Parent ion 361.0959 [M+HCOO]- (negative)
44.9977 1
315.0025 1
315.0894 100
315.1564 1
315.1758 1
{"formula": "C17H17ClN2O2", "fragments": "315.0894 C17H16ClN2O2-", "groups": "amide; benzene ring; aryl chloride", "smiles": "CC(NC(=O)CNC(=O)c1cccc(Cl)c1)c1ccccc1", "instrument": "Orbitrap ID-X", "collision_energy": "15% (normalized)"}
